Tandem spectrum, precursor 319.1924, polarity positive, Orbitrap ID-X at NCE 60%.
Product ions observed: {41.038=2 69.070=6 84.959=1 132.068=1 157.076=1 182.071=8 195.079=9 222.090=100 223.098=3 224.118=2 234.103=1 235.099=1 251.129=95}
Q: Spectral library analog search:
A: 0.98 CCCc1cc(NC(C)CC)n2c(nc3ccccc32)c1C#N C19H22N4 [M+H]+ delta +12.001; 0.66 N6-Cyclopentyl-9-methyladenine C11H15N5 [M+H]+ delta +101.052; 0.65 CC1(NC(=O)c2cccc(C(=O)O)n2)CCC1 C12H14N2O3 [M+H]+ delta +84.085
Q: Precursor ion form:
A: [M+H]+
Q: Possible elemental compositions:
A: C20H22N4 (+2.1 ppm), C9H25ClF2N8 (-2.4 ppm), C16H27FO5 (+2.7 ppm), C19H27ClN2 (-3.6 ppm); 10 CHNOPSFCl formulas within 5 ppm
Q: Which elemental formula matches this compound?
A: C20H22N4
Q: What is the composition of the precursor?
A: C20H23N4+
Q: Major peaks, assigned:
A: 251.129 C15H15N4+; 223.098 C13H11N4+; 222.090 C13H10N4+; 69.070 C5H9+
Q: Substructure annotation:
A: nitrile; benzene ring; pyridine; imidazole
Q: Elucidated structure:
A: CCCc1cc(NC2CCCC2)n2c(nc3ccccc32)c1C#N
